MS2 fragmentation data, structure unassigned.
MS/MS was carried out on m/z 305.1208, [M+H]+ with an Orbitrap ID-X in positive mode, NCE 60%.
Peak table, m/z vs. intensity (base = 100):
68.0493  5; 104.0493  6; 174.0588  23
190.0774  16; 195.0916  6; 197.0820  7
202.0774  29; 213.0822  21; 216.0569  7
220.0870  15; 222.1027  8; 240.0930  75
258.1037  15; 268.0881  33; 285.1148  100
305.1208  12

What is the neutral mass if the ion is [M+H]+? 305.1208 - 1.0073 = 304.1135 Da.
24 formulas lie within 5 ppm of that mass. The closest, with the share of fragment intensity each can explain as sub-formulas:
C15H14F2N4O -0.1 ppm, 87%
C9H22ClFN4O2S -0.3 ppm, 81%
C8H22FN4O3PS +0.3 ppm, 82%
Going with C15H14F2N4O here - most fragments fit it, -0.1 ppm off, RDBE 10.
Annotated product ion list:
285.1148 C15H14FN4O+, loss of hydrogen fluoride (FH)
268.0881 C15H11FN3O+, loss of FH4N
240.0930 C14H11FN3+, loss of CH4FNO
222.1027 C14H12N3+, loss of CH3F2NO
220.0870 C14H10N3+, loss of CH5F2NO
213.0822 C13H10FN2+, loss of C2H5FN2O
202.0774 C11H9FN3+, loss of C4H6FNO
190.0774 C10H9FN3+, loss of C5H6FNO
174.0588 C10H7FN2+, loss of C5H8FN2O
Substructures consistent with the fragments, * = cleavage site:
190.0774 *N(*)c1ncnc(-c2ccccc2)c1F
174.0588 *c1ncnc(-c2ccccc2)c1F
Match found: C15H14F2N4O / NC(=O)C1(F)CCN(c2ncnc(-c3ccccc3)c2F)C1
